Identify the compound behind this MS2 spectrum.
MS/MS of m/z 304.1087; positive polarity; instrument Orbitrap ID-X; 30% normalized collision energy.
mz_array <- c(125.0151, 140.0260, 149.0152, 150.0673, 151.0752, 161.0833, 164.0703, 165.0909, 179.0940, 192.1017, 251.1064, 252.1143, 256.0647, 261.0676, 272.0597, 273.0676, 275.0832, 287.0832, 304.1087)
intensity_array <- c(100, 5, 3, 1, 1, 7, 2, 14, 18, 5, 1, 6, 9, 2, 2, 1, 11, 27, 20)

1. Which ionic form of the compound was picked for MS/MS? [M+H]+
2. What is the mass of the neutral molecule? 303.1026
3. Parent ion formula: C17H19ClNO2+
4. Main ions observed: 287.0832 C17H16ClO2+; 179.0940 C10H13NO2+; 125.0151 C7H6Cl+
5. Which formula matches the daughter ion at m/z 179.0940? C10H13NO2+
6. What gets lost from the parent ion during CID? H3N (ammonia) to 287.0832
7. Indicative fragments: 125.0151 = chlorobenzyl
8. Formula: C17H18ClNO2
9. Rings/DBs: 9
10. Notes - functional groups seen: methoxy; secondary amine; benzene ring; aryl chloride
11. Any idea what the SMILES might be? COc1cc2c(cc1OC)C(c1ccc(Cl)cc1)NCC2
